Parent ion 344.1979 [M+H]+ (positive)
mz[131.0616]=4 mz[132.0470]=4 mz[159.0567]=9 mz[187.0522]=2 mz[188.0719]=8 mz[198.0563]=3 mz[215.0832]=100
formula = C19H25N3O3
groups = alcohol; secondary amine; benzene ring; pyrazole
smiles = OC1(CNCc2c[nH]nc2-c2ccc3c(c2)OCCO3)CCCCC1
instrument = Bruker timsTOF Pro 2
collision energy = stepped 20/40/60 eV
ccs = 181.7
